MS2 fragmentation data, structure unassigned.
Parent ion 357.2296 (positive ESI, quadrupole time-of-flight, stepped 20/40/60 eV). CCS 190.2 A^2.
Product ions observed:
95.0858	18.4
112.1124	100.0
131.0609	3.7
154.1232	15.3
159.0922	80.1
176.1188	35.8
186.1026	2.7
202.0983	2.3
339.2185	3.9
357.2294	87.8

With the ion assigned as [M+H]+, the free molecule has mass 357.2296 - 1.0073 = 356.2223.
34 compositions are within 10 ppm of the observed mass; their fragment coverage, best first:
C20H28N4O2 +3.1 ppm, 99%
C13H25FN10O +7.4 ppm, 98%
C15H26F2N8 -7.1 ppm, 92%
C13H28N10S +1.2 ppm, 91%
Fragment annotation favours C20H28N4O2, with a +3.1 ppm error and RDBE of 9.
Working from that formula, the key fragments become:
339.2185 C20H27N4O+, loss of water (H2O)
176.1188 C10H14N3+, loss of C10H15NO2
159.0922 C10H11N2+, loss of C10H18N2O2
154.1232 C9H16NO+, loss of C11H13N3O
131.0609 C8H7N2+, loss of C12H22N2O2
112.1124 C7H14N+, loss of C13H15N3O2
95.0858 C7H11+, loss of C13H18N4O2
Output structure CC(=O)NC1(C(=O)NCCCc2nc3ccccc3[nH]2)CCC(C)CC1, formula C20H28N4O2.
